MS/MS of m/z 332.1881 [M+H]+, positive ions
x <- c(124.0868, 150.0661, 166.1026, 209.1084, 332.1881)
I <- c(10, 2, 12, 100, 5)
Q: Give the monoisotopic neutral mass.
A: 331.1808
Q: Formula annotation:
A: C17H22FN5O
Q: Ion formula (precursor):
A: C17H23FN5O+
Q: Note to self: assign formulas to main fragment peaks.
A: 209.1084 C11H14FN2O+; 166.1026 C10H13FN+; 124.0868 C6H10N3+
Q: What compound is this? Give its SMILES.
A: c1cc(N(C)C)c(C(C)NC(=O)NCc2ccnc(C)n2)cc1F
Q: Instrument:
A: Orbitrap ID-X
Q: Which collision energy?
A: NCE 15
